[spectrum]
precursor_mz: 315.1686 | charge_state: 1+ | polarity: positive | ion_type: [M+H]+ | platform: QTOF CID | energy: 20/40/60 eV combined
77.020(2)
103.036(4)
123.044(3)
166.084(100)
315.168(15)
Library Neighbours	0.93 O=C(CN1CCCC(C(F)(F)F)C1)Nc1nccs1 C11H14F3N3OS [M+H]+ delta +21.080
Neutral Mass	314.1606
Formula	C16H21F3N2O
Precursor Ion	C16H22F3N2O+
Fragments	166.084 C7H11F3N+; 103.036 C5H5F2+
Smiles	Cc1cc(C)cc(NC(=O)CN2CCCC(C(F)(F)F)C2)c1
